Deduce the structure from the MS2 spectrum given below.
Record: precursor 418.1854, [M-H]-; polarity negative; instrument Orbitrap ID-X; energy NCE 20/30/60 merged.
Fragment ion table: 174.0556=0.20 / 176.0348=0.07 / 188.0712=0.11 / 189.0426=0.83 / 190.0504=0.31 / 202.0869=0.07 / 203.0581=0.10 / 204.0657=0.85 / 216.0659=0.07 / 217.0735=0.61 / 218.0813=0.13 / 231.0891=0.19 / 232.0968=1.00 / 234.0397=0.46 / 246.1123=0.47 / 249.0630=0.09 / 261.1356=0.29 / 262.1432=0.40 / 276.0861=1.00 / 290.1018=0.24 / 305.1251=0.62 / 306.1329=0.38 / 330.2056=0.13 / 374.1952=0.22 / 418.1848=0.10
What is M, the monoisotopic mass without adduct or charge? 419.1944. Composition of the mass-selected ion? C22H28NO7-. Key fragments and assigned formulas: 305.1251 C16H19NO5-, 276.0861 C14H14NO5-, 246.1123 C14H16NO3-, 204.0657 C11H10NO3-, 189.0426 C10H7NO3-. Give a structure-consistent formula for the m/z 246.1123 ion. C14H16NO3-. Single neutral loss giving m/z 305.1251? C6H9O2. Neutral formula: C22H29NO7. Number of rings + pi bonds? 9. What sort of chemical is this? Amino acids, peptides, and analogues. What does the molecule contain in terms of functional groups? carboxylic acid; lactam; methoxy; benzene ring; prenyl. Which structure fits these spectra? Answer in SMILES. CCC(C)C(C(=O)O)N1Cc2c(OCC=C(C)C)c(C)c(OC)c(C(=O)O)c2C1=O.
